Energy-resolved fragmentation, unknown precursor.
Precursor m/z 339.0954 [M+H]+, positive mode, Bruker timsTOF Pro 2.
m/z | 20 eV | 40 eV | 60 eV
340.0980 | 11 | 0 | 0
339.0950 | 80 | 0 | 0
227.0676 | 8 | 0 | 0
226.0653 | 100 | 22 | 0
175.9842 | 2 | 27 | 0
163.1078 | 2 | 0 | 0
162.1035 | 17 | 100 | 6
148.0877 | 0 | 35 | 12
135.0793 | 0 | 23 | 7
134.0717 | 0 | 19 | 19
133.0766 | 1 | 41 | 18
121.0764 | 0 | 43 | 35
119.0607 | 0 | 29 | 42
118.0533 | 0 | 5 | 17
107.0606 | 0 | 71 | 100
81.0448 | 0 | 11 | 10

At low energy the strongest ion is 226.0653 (C9H12N3O2S+), but at high energy 107.0606 (C6H7N2+) outgrows it.
{"fragments": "226.0653 C9H12N3O2S+, 175.9842 C5H6NO2S2+, 162.1035 C9H12N3+, 148.0877 C8H10N3+, 134.0717 C7H8N3+, 133.0766 C8H9N2+, 121.0764 C7H9N2+, 119.0607 C7H7N2+", "formula": "C14H18N4O2S2", "smiles": "s1c(C)nc(C)c1S(=O)(=O)N1CCC(c2ncccn2)CC1"}
